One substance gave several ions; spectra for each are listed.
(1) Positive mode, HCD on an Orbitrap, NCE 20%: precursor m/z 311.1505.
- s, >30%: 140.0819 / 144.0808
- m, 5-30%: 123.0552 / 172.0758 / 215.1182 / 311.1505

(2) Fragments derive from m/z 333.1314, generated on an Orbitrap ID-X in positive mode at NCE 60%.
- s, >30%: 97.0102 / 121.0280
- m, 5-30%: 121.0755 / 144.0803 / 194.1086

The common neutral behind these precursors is 310.1432 from 311.1505 as [M+H]+; 310.1422 from 333.1314 as [M+Na]+.
Question: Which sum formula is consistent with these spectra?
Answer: C17H18N4O2
Question: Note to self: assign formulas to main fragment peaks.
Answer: from the [M+H]+ precursor, 215.1182 C13H15N2O+, 172.0758 C11H10NO+, 144.0808 C10H10N+, 140.0819 C6H10N3O+, 123.0552 C6H7N2O+
Question: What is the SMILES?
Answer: Cn1cc(CC(=O)NCCn2ncccc2=O)c2ccccc21
